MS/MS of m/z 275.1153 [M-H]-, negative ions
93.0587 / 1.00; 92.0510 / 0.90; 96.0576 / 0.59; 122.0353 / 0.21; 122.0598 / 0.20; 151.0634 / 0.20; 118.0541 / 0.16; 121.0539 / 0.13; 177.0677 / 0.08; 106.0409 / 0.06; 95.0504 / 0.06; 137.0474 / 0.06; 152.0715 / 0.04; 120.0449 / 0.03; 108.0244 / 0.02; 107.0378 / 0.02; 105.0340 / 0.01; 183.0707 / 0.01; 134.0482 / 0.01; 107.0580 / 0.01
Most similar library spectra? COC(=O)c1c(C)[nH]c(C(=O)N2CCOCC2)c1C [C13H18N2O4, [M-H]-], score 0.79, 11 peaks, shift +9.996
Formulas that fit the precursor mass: C13H16N4O3 (+1.2 ppm), C13H24O2S2 (+2.9 ppm), C9H20F3N2O2P (+4.1 ppm), C7H18F2N4O5 (-7.1 ppm), C13H19ClF2N2 (+7.6 ppm); 16 CHNOPSFCl formulas within 10 ppm
Composition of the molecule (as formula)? C13H16N4O3
What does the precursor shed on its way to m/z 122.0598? C6H7N3O2
Connectivity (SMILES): COC(=O)c1c(C)[nH]c(C(=O)Nc2c[nH]nc2C)c1C
MS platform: Bruker timsTOF Pro 2
Which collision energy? 60 eV
Collision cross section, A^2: 168.2
